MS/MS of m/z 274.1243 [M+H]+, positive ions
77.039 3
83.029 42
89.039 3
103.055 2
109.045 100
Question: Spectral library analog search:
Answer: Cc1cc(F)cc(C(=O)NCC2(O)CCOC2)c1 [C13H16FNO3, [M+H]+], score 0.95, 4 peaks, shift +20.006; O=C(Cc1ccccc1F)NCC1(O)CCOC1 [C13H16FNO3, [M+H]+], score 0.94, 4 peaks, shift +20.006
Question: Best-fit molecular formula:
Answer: C16H16FNO2
Question: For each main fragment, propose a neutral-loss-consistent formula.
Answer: 109.045 C7H6F+; 89.039 C7H5+; 77.039 C6H5+
Question: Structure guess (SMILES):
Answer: Cc1ccc(C(=O)NCc2ccc(F)cc2)cc1CO
Question: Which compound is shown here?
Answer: N-[(4-fluorophenyl)methyl]-3-(hydroxymethyl)-4-methylbenzamide
Question: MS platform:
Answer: Bruker timsTOF Pro 2
Question: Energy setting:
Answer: 60 eV
Question: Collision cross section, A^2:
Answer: 167.3
